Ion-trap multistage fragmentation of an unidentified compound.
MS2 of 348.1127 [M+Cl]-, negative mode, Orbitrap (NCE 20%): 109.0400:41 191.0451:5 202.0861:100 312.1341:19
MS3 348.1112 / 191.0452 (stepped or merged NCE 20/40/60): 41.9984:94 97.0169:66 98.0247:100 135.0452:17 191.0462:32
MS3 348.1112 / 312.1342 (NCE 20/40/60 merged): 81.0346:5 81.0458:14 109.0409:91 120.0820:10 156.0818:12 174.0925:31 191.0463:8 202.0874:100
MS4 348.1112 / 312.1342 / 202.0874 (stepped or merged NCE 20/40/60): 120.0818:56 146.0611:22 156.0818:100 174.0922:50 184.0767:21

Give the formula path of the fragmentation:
C17H19ClN3O3-, minus C8H12ClN gives C9H7N2O3-
C17H19ClN3O3-, minus ClH gives C17H18N3O3-, minus C5H6N2O gives C12H12NO2-
Q: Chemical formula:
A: C17H19N3O3
Q: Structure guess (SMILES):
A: Cc1ccc(NC(=O)CCC(=O)NN=Cc2ccco2)c(C)c1
Q: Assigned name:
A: N-(2,4-dimethylphenyl)-4-[2-(2-furylmethylene)hydrazino]-4-oxobutanamide
